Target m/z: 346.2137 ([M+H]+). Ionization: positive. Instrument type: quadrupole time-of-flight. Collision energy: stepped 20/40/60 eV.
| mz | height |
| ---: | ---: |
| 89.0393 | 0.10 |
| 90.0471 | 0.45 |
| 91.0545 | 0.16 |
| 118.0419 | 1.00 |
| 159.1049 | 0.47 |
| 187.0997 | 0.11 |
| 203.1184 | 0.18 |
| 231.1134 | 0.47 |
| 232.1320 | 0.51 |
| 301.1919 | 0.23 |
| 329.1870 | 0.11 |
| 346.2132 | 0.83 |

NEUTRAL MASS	345.2052
PRECURSOR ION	C19H28N3O3+
FRAGMENTS	301.1919 C18H25N2O2+, 232.1320 C14H18NO2+, 231.1134 C13H15N2O2+, 203.1184 C12H15N2O+, 187.0997 C12H13NO+, 159.1049 C11H13N+, 91.0545 C7H7+, 90.0471 C7H6+
NEUTRAL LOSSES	CH3NO (formamide (or NH3 + CO)) to 301.1919
DIAGNOSTIC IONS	91.0545 = benzyl/tropylium
FORMULA	C19H27N3O3
RDBE	8
GROUPS	amide; tertiary amine; benzene ring; morpholine; pyrrolidine
NAME	1-{4-[(2,6-dimethylmorpholin-4-yl)methyl]benzoyl}pyrrolidine-2-carboxamide
SMILES	CC1CN(Cc2ccc(C(=O)N3CCCC3C(N)=O)cc2)CC(C)O1
